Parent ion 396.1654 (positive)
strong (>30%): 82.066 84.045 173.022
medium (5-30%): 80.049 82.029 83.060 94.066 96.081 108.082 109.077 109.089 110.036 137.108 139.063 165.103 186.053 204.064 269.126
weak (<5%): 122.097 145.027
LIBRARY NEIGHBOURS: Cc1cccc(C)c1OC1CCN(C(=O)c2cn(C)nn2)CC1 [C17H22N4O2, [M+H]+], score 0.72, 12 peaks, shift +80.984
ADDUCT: [M+H]+
NEUTRAL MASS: 395.1569
CANDIDATE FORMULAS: C10H27FN5O8P (0.0 ppm), C15H21F4N5O3 (+0.2 ppm), C18H29ClF2NO2P (-2.9 ppm), C18H20F3N5O2 (+3.1 ppm); 105 CHNOPSFCl formulas within 10 ppm
FORMULA: C18H20F3N5O2
PRECURSOR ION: C18H21F3N5O2+
SMILES: CN(C(=O)c1ccc(C(F)(F)F)cc1)C1CCN(C(=O)c2cn(C)nn2)CC1
INSTRUMENT: Bruker timsTOF Pro 2
COLLISION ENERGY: 40 eV
CCS: 192.3
